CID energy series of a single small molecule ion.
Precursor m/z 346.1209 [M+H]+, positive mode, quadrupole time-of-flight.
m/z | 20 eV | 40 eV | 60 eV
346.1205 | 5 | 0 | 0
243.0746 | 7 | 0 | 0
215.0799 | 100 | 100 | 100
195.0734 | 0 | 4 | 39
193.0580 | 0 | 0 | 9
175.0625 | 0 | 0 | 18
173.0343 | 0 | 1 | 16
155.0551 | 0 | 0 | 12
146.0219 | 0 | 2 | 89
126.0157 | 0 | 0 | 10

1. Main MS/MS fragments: 215.0799 C10H10F3N2+, 195.0734 C10H9F2N2+, 146.0219 C6H3F3N+
2. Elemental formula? C15H18F3N3OS
3. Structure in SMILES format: S1CCN(C(=O)C2CCCN2c2cccc(C(F)(F)F)n2)CC1
